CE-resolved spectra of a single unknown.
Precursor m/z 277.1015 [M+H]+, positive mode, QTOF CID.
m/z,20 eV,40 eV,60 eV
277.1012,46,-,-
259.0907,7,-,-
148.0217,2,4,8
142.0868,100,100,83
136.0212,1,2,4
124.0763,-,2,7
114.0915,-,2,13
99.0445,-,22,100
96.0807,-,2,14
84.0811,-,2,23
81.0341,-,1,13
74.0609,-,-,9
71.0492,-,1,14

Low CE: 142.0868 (C7H12NO2+) most intense. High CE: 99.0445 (C5H7O2+) most intense.
Q: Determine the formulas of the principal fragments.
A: 142.0868 C7H12NO2+, 114.0915 C6H12NO+, 99.0445 C5H7O2+, 96.0807 C6H10N+, 84.0811 C5H10N+, 81.0341 C5H5O+, 71.0492 C4H7O+
Q: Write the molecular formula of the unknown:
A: C14H16N2O2S
Q: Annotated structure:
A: O=C(O)C1CCCN(Cc2nc3ccccc3s2)C1
Q: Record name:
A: 1-[(1,3-benzothiazol-2-yl)methyl]piperidine-3-carboxylic acid
